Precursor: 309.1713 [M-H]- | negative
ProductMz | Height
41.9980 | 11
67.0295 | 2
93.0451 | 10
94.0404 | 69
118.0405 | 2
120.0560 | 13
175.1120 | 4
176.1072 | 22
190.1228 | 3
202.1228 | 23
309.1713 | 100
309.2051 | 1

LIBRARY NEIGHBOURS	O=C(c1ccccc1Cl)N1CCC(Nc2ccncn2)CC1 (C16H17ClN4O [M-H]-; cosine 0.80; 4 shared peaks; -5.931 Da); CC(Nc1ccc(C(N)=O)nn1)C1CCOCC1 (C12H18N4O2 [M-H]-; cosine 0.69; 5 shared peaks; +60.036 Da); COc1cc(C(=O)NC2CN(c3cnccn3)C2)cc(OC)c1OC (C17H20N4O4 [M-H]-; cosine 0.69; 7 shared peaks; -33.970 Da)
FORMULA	C18H22N4O
DIAGNOSTIC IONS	41.9980 = cyanate
GROUPS	amide, benzene ring, pyrimidine
SMILES	C1C(Nc2ccncn2)CN1C(=O)c1ccc(C(C)(C)C)cc1
INSTRUMENT	Orbitrap ID-X
COLLISION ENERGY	merged NCE 20/30/60
